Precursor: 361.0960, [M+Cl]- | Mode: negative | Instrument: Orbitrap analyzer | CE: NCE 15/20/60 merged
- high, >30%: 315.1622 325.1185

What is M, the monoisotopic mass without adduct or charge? 326.1267. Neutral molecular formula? C18H18N2O4. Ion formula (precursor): C18H18ClN2O4-. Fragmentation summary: 325.1185 C18H17N2O4-. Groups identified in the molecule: carboxylic acid, amide, benzene ring. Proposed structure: CC(=O)Nc1ccc(C(=O)NCCc2ccc(C(=O)O)cc2)cc1.
